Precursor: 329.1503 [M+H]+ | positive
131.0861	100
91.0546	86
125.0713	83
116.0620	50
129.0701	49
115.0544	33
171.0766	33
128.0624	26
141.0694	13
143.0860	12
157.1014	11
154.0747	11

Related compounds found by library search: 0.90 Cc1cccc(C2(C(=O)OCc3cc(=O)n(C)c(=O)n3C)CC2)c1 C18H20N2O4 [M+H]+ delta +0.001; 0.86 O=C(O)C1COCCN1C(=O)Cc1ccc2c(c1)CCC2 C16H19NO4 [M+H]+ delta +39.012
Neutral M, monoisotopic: 328.1423
Formula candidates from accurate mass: C12H26Cl2N4O2 (-0.8 ppm), C11H17F5N6 (-1.4 ppm), C18H20N2O4 (+2.2 ppm), C13H26F2N2OS2 (-7.4 ppm); 50 CHNOPSFCl formulas within 10 ppm
Which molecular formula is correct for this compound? C18H20N2O4
Best-matching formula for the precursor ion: C18H21N2O4+
Are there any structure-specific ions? 91.0546 = benzyl/tropylium
Proposed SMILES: Cn1c(COC(=O)Cc2ccc3c(c2)CCC3)cc(=O)n(C)c1=O
Instrument: Bruker timsTOF Pro 2
Energy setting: 60 eV
CCS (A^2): 172.1
